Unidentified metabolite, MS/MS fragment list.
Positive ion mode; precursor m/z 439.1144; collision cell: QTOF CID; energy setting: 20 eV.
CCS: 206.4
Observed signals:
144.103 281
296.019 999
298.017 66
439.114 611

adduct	[M+H]+
formula	C20H20F2N2O5S
smiles	COC(=O)C1CCN(C(=O)c2ccc(NS(=O)(=O)c3ccc(F)c(F)c3)cc2)CC1
